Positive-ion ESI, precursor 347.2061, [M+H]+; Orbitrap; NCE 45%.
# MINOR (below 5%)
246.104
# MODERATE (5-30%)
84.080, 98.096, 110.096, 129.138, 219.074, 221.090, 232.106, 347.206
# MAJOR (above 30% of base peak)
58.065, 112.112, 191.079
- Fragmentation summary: 191.079 C8H10F3N2+, 112.112 C7H14N+, 58.065 C3H8N+
- What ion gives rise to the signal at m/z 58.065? C3H8N+
- Which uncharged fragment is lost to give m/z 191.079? C8H16N2O
- Which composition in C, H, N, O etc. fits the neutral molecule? C16H25F3N4O
- Annotated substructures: amide, tertiary amine, piperidine, pyrazole, trifluoromethyl
- Connectivity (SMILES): Cc1nn(CC(F)(F)F)c(C)c1CC(=O)NCC1CCCN(C)C1
